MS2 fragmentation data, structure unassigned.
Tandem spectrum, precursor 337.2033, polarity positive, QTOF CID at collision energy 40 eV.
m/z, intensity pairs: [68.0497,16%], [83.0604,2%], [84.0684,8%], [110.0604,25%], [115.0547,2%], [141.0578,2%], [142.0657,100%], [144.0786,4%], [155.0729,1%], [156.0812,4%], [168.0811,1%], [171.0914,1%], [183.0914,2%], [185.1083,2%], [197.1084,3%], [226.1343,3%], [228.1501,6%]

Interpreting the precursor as [M+H]+ gives M = 337.2033 - 1.0073, i.e. 336.1960 Da.
Within 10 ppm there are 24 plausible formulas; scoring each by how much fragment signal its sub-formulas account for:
C17H25FN4O2 -0.4 ppm, 93%
C20H24N4O +3.0 ppm, 96%
C17H28N4OS -7.0 ppm, 93%
Of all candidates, C20H24N4O explains the product ions best (+3.0 ppm, RDBE 11).
Candidate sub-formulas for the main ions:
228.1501 C14H18N3+, loss of C6H7NO
142.0657 C10H8N+, loss of C10H17N3O
110.0604 C6H8NO+, loss of C14H17N3
84.0684 C4H8N2+, loss of C16H17N2O
68.0497 C4H6N+, loss of C16H19N3O
Our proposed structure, Cc1noc(C)c1CN1CCN(Cc2cccc3cccnc23)CC1, matches the formula C20H24N4O.
